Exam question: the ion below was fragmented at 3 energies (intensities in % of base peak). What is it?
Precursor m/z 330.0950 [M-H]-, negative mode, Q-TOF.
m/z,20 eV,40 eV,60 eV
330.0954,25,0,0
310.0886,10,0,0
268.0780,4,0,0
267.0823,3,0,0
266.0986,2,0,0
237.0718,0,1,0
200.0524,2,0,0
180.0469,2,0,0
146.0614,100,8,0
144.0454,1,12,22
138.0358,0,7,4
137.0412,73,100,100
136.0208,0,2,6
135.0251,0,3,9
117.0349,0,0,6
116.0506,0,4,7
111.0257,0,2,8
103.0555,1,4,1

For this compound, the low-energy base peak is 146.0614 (C9H8NO-) and the high-energy base peak is 137.0412 (C8H6FO-).
FRAGMENTS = 310.0886 C18H13FNO3-, 146.0614 C9H8NO-, 144.0454 C9H6NO-, 137.0412 C8H6FO-
FORMULA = C18H15F2NO3
SMILES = O=C(O)CC(NC(=O)C1Cc2ccccc21)c1ccc(F)cc1F
